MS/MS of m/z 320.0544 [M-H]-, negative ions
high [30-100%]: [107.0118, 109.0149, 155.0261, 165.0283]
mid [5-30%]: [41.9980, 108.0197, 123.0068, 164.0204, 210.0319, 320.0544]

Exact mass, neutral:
321.0629
Suggest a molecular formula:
C13H12ClN5O3
Which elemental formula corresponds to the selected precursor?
C13H11ClN5O3-
Structural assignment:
Cc1cc(OCc2nc(-c3nonc3N)no2)cc(C)c1Cl
Instrument:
Orbitrap ID-X
Which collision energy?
15% (normalized)
